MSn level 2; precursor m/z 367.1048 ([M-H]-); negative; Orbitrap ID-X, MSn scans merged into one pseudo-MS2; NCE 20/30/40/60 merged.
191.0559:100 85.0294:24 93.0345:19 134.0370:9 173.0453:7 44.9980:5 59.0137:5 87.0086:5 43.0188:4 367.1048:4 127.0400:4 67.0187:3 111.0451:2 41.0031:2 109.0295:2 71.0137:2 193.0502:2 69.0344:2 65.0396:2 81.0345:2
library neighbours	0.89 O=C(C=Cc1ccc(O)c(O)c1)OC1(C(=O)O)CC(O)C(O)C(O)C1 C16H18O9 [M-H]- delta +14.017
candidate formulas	C17H22FN2O2PS (-0.8 ppm), C17H20O9 (+3.7 ppm), C14H23F2N2O3PS (-3.9 ppm), C15H22F2O6S (+4.2 ppm); 61 CHNOPSFCl formulas within 5 ppm
formula	C17H20O9
fragments	191.0559 C7H11O6-; 93.0345 C6H5O-; 85.0294 C4H5O2-
class	Alcohols and polyols
np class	Shikimates and Phenylpropanoids > Phenylpropanoids (C6-C3) > Cinnamic acids and derivatives
name	3-Feruloylquinic acid
smiles	COc1cc(C=CC(=O)OC2CC(O)(C(=O)O)CC(O)C2O)ccc1O
